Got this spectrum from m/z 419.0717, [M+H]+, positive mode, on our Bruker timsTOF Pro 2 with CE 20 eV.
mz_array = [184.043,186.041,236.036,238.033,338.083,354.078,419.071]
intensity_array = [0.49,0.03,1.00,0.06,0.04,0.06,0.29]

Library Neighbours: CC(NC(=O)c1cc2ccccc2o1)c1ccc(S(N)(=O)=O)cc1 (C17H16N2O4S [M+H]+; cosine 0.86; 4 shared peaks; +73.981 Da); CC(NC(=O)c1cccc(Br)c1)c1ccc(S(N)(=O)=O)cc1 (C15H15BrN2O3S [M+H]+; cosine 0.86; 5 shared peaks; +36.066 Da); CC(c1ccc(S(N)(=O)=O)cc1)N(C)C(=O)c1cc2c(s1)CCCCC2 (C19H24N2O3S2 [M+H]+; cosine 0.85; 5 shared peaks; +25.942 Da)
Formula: C17H17F3N2O3S2
Smiles: CC(c1ccc(S(N)(=O)=O)cc1)N(C)C(=O)c1ccc(SC(F)(F)F)cc1
